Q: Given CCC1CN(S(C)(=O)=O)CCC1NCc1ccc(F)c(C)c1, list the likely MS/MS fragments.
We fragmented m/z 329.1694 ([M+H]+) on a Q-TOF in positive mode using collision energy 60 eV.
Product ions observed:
77.0388[0.227]
97.0450[0.064]
102.0466[0.026]
103.0545[0.224]
123.0610[1.000]
CCS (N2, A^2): 174.2
